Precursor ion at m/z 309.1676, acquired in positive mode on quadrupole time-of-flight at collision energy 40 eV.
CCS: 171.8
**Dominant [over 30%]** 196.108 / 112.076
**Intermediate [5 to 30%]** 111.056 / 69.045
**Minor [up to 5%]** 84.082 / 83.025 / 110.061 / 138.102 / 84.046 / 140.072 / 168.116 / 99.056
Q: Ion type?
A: [M+H]+
Q: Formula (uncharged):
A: C13H20N6O3
Q: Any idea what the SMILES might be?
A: Cc1noc(C2CN(Cc3nc(N(C)C)no3)CC(C)O2)n1
